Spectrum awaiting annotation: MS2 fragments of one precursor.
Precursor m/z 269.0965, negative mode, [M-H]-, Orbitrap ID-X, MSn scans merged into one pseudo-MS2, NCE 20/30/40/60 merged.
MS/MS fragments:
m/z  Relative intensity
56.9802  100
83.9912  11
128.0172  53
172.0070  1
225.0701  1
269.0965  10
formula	C12H18N2O3S
smiles	CC(O)c1ncc(C(=O)NC2(C)CCOCC2)s1
